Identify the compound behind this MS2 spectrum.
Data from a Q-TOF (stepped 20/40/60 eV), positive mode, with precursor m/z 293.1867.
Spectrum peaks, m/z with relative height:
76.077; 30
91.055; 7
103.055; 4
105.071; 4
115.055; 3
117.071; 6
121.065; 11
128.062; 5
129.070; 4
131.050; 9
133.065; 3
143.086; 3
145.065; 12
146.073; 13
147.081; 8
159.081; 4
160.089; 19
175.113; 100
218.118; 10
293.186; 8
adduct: [M+H]+
formula: C16H24N2O3
smiles: COc1ccc2c(c1)CCCC2CNC(=O)NC(C)CO
name: 3-(1-hydroxypropan-2-yl)-1-[(6-methoxy-1,2,3,4-tetrahydronaphthalen-1-yl)methyl]urea
